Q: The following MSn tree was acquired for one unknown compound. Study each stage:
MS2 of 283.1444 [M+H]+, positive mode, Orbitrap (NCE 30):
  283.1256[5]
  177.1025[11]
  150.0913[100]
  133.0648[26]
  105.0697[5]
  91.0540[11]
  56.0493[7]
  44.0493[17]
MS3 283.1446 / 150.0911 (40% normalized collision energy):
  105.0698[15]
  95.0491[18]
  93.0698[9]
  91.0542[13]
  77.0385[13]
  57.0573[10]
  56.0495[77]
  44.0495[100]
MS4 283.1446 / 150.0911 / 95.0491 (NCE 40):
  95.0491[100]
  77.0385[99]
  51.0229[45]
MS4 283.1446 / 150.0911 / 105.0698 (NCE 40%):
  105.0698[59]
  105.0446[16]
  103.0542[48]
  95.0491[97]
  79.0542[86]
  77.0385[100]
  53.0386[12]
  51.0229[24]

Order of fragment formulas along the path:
C17H19N2O2+, minus C8H7NO gives C9H12NO+, minus C3H5N gives C6H7O+
C17H19N2O2+, minus C8H7NO gives C9H12NO+, minus CH3NO gives C8H9+
FORMULA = C17H18N2O2
SMILES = O=C(NCc1ccccc1)N1CCOc2ccccc2C1
